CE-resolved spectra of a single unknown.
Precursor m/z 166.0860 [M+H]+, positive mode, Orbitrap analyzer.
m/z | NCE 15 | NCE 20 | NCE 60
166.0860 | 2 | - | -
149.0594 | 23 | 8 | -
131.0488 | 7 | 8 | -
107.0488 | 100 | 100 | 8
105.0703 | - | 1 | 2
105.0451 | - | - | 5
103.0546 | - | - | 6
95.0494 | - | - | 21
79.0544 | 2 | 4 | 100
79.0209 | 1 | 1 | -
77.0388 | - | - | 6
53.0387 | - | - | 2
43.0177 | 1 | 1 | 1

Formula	C9H11NO2
Smiles	NC(CC(=O)O)c1ccccc1
